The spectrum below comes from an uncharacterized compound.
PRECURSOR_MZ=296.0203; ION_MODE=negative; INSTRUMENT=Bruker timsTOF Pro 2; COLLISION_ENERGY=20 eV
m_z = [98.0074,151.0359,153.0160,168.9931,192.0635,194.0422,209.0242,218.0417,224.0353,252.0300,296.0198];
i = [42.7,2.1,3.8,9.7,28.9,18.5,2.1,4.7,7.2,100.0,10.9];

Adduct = [M-H]-
Formula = C13H9F2NO3S
Smiles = O=C(Cc1ccc(F)c(F)c1)Nc1cc(C(=O)O)cs1
